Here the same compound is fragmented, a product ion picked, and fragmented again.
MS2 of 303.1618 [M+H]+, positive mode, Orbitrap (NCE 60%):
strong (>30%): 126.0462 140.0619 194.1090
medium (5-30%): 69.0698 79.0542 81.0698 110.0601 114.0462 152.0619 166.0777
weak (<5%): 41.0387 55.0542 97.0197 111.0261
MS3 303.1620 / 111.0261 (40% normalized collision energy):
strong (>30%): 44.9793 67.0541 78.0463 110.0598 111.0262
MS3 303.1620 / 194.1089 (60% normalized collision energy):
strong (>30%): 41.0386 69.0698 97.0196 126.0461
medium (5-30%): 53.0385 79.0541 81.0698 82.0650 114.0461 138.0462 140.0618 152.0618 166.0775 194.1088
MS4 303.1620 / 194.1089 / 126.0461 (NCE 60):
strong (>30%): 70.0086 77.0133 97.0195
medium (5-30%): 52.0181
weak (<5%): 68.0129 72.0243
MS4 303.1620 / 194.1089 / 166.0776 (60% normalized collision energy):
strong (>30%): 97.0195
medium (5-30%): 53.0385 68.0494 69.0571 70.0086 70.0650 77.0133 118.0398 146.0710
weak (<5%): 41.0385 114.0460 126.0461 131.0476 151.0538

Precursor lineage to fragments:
C16H20FN4O+, minus C6H7NO gives C10H13FN3+, minus C5H8 gives C5H5FN3+
C16H20FN4O+, minus C6H7NO gives C10H13FN3+, minus C2H4 gives C8H9FN3+
Q: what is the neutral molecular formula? C16H19FN4O
SMILES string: Cc1cnccc1OCC1CCN(c2ncncc2F)CC1
